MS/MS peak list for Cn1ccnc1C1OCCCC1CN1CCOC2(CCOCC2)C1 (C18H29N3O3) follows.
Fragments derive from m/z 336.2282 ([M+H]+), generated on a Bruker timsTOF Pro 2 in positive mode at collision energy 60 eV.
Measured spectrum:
79.054 / 22 | 83.061 / 18 | 97.065 / 66 | 110.097 / 15 | 111.056 / 73 | 170.119 / 29 | 179.119 / 100
Collision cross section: 177.7
